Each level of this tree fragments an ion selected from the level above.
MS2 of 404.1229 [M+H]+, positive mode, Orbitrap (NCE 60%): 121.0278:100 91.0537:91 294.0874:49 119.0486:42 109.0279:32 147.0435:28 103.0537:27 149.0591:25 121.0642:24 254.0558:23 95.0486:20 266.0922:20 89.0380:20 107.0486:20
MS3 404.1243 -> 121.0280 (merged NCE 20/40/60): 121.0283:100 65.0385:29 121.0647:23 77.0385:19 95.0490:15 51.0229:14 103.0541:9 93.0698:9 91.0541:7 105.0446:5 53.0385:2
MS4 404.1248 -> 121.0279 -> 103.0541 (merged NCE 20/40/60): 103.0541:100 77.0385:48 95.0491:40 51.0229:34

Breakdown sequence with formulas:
C22H18N3O5+ -(C15H13N3O3)-> C7H5O2+
FORMULA: C22H17N3O5
SMILES: O=C(Nc1cnn(CC2COc3ccccc3O2)c1)c1cc(=O)c2ccccc2o1
